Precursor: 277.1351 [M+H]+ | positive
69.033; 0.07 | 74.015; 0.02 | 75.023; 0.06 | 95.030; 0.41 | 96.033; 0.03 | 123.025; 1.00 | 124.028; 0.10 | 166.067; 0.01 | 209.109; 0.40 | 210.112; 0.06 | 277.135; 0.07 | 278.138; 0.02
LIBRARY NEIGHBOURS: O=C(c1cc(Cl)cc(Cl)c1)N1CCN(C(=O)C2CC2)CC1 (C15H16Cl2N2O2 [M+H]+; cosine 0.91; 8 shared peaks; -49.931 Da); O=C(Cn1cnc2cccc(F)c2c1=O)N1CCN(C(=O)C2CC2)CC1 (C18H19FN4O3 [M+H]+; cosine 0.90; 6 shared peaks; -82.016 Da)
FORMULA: C15H17FN2O2
FRAGMENTS: 209.109 C11H14FN2O+, 123.025 C7H4FO+, 95.030 C6H4F+, 75.023 C6H3+, 69.033 C4H5O+
SMILES: O=C(c1ccc(F)cc1)N1CCN(C(=O)C2CC2)CC1
INSTRUMENT: Bruker timsTOF Pro 2
COLLISION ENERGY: 20/40/60 eV combined
CCS: 165.6
